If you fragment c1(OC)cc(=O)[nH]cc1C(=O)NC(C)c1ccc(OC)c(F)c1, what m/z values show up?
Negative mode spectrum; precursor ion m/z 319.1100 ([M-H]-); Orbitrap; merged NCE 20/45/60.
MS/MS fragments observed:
high [>30%]: 319.1100 [C16H16FN2O4-] / 124.0398 [C6H6NO2-] / 109.0164 [C5H3NO2-]
mid [5-30%]: 81.0215 [C4H3NO-] / 137.0112 [C6H3NO3-] / 269.0729 [C15H10FN2O2-] / 138.0355 / 65.9980 / 118.0293 / 154.0138
low [<5%]: 122.0242 [C6H4NO2-] / 249.0664 [C15H9N2O2-]
